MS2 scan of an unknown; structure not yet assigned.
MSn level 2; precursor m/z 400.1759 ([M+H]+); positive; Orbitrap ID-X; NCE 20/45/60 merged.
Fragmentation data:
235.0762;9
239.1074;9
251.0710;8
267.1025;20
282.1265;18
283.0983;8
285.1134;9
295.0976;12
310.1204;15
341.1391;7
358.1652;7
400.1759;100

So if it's [M+H]+, the molecule itself is 400.1759 - 1.0073 = 399.1686 Da.
Within 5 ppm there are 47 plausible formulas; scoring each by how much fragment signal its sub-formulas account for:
C15H25N7O4S -0.6 ppm, 100%
C13H27FN5O6P +0.8 ppm, 100%
C22H25NO6 +1.1 ppm, 100%
C12H23F2N7O6 +2.1 ppm, 100%
Result: C22H25NO6 (+1.1 ppm, RDBE 11). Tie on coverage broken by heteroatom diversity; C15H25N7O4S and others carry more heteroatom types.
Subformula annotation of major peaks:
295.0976 C18H15O4+, loss of C4H11NO2
285.1134 C17H17O4+, loss of C5H9NO2
267.1025 C17H15O3+, loss of C5H11NO3
239.1074 C16H15O2+, loss of C6H11NO4
235.0762 C16H11O2+, loss of C6H15NO4
Verdict: colchicine, formula C22H25NO6, SMILES COc1cc2c(c(OC)c1OC)-c1ccc(OC)c(=O)cc1C(NC(C)=O)CC2.
